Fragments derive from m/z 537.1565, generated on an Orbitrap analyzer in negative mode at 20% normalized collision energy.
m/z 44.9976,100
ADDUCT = [M+HCOO]-
NEUTRAL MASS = 492.1583
FORMULA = C25H30Cl2N2O4
SMILES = Cc1cc(Cl)ccc1OC(C)C(=O)N1CCCN(C(=O)C(C)Oc2ccc(Cl)cc2C)CC1
